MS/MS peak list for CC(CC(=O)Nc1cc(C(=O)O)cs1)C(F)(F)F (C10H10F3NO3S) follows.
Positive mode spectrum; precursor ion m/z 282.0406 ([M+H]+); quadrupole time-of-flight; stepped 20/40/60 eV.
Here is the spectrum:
STRONG [over 30%]: 144.0119 [C5H6NO2S+]
MEDIUM [5 to 30%]: 67.0424 [C4H5N+] 91.0359 [C4H5F2+] 98.9903 [C4H3OS+] 99.0141 [C4H5NS+] 100.0221 [C4H6NS+] 126.0010 [C5H4NOS+] 139.0367 [C5H6F3O+]
CCS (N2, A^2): 157.8
